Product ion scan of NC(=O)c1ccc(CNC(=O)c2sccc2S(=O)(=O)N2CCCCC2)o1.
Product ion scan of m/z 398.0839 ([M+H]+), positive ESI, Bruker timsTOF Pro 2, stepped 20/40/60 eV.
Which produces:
- Low [<5%]: 84.0808, 174.9522, 83.0729, 109.0287
- Mid [5-30%]: 96.0444, 79.0180, 258.0257, 398.0836, 81.0337
- High [>30%]: 124.0396
CCS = 183.9
